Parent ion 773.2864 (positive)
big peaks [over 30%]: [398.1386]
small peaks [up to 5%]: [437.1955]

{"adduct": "[2M+Na]+", "formula": "C20H22FNO5", "instrument": "Bruker timsTOF Pro 2", "collision_energy": "20 eV", "ccs": "268.3"}
